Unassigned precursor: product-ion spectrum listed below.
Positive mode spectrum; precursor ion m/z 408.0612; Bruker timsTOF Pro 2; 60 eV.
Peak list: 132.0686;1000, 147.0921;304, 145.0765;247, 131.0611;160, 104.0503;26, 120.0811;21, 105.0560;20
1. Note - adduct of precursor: [M+H]+
2. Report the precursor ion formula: C18H19ClN3O2S2+
3. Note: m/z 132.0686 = C8H8N2+
4. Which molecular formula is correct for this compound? C18H18ClN3O2S2
5. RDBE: 11
6. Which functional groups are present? sulfonamide, benzene ring, thiophene, pyrimidine, aryl chloride
7. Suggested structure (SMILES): Cc1ccnc(C(NS(=O)(=O)c2c(C)sc3ccc(Cl)cc23)C2CC2)n1
